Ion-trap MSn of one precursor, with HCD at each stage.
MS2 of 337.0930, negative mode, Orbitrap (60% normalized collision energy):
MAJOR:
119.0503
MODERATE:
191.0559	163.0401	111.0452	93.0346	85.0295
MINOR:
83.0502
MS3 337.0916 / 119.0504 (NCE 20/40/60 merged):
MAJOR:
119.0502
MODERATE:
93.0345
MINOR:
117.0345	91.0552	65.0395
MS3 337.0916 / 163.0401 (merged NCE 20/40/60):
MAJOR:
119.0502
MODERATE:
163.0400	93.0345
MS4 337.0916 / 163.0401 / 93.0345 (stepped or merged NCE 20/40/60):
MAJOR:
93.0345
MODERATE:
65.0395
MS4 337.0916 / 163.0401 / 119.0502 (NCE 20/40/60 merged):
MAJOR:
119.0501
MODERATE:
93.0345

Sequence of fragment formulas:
C16H17O8-, minus C8H10O7 gives C8H7O-
C16H17O8-, minus C7H10O5 gives C9H7O3-, minus C3H2O2 gives C6H5O-
C16H17O8-, minus C7H10O5 gives C9H7O3-, minus CO2 gives C8H7O-
{"adduct": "[M-H]-", "formula": "C16H18O8", "class": "Organooxygen compounds / Alcohols and polyols", "name": "3-p-coumaroylquinic acid", "smiles": "O=C(C=Cc1ccc(O)cc1)OC1CC(O)(C(=O)O)CC(O)C1O", "reported_from": "Prunus avium, Hypericum perforatum, Prunus domestica, among others"}
